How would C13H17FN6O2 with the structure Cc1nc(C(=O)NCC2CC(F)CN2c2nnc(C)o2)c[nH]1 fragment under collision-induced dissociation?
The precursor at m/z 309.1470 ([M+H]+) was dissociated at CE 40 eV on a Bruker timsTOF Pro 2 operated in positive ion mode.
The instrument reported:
Intense [>30%]: 109.041; 159.105 [C6H12FN4+]; 201.115 [C8H14FN4O+]
Moderate [5-30%]: 82.066 [C5H8N+]; 83.025; 102.073 [C5H9FN+]; 144.070; 156.094 [C7H11FN3+]; 183.105 [C8H12FN4+]; 184.090 [C8H11FN3O+]; 249.127 [C11H14FN6+]
Faint [<5%]: 253.110
CCS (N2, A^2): 171.6
